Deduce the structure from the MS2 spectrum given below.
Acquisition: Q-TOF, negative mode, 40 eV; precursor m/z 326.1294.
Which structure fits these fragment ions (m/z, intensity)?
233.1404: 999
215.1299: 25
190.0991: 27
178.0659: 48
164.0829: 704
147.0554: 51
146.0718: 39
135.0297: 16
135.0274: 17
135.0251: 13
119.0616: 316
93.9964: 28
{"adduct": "[M-H]-", "neutral_mass": "327.1365", "precursor_ion": "C13H20N5O3S-", "fragments": "233.1404 C12H17N4O-, 164.0829 C8H10N3O-, 147.0554 C8H7N2O-, 146.0718 C8H8N3-, 119.0616 C7H7N2-", "formula": "C13H21N5O3S", "rdbe": "6", "groups": "amide, sulfonamide, piperazine, pyrazole", "smiles": "CNS(=O)(=O)N1CCN(C(=O)C2CCc3cn[nH]c3C2)CC1"}
